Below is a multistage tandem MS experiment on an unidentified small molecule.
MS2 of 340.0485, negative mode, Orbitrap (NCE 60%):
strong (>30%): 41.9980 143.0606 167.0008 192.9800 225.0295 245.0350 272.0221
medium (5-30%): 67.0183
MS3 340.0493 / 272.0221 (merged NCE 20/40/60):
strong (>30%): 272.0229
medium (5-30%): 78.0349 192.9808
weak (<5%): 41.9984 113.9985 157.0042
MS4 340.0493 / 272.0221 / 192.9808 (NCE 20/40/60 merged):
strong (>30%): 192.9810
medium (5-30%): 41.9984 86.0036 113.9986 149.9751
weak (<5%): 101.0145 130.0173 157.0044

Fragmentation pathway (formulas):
C17H11ClN3O3-, minus C4H4O gives C13H7ClN3O2-, minus C5H5N gives C8H2ClN2O2-
1. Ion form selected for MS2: [M-H]-
2. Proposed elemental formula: C17H12ClN3O3
3. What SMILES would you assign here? O=C(Nc1ccc(NC(=O)c2ccco2)c(Cl)c1)c1cccnc1
